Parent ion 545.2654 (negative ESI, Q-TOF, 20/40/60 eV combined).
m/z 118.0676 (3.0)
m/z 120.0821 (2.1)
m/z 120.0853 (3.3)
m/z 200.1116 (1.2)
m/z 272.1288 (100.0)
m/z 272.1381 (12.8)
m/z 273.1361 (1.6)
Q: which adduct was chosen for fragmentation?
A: [2M-H]-
Q: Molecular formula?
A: C16H19NO3
Q: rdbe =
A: 8
Q: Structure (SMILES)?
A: O=C(O)CCc1ccc(NC(=O)CC2C=CCC2)cc1
